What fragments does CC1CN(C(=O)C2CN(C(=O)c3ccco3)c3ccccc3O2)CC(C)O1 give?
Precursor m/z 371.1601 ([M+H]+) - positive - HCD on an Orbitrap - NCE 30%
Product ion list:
(84.0444 3) C4H6NO+
(95.0127 100) C5H3O2+
(98.0964 19) C6H12N+
(114.0914 7) C6H12NO+
(116.1070 14) C6H14NO+
(132.0444 4) C8H6NO+
(134.0237 2) C7H4NO2+
(142.0863 44) C7H12NO2+
(152.1070 3) C9H14NO+
(160.0394 6) C9H6NO2+
(170.1178 3) C9H16NO2+
(228.0659 17) C13H10NO3+
(275.1396 8) C15H19N2O3+
(303.1345 22) C16H19N2O4+
(371.1602 4) C20H23N2O5+
